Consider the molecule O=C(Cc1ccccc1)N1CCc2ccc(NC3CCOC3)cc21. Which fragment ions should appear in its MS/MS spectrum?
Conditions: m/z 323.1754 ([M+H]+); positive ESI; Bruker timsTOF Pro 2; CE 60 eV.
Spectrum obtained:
# MZ;norm. int. %;Ion
91.055;68;C7H7+
93.058;4;C6H7N+
106.066;9;C7H8N+
107.061;8;
116.050;7;C8H6N+
117.058;11;C8H7N+
118.066;26;C8H8N+
119.073;11;C8H9N+
130.066;7;C9H8N+
132.068;5;C8H8N2+
132.081;6;C9H10N+
133.077;100;C8H9N2+
134.084;51;C8H10N2+
135.092;45;C8H11N2+
157.077;14;C10H9N2+
158.084;12;C10H10N2+
159.092;26;C10H11N2+
171.093;9;C11H11N2+
185.108;3;C12H13N2+
